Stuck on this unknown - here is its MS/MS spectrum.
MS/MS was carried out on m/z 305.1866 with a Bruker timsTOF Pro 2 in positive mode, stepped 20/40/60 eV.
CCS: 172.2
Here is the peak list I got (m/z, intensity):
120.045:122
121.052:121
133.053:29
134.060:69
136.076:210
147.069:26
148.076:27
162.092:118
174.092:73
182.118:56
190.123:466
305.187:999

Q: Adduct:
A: [M+H]+
Q: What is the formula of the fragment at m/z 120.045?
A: C7H6NO+
Q: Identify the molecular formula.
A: C17H24N2O3
Q: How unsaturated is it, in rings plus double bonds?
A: 7
Q: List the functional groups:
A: amide, methoxy, aniline nitrogen, benzene ring, piperidine
Q: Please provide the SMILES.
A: COc1ccccc1N1CCC(NC(=O)C2CCCO2)CC1
